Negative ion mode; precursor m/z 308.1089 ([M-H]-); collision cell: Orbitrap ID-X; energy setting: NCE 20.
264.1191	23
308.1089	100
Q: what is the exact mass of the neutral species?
309.1165
Molecular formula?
C19H16FNO2
Formula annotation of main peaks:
264.1191 C18H15FN-
Structure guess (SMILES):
CCc1c(O)cc(-c2ccc(F)cc2)n(-c2ccccc2)c1=O
